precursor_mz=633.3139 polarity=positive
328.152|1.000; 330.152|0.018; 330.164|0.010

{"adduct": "[2M+Na]+", "neutral_mass": "305.1627", "formula": "C17H23NO4", "fragments": "328.152 C17H23NNaO4+", "rdbe": "7", "instrument": "Bruker timsTOF Pro 2", "collision_energy": "20 eV", "ccs": "256.6"}
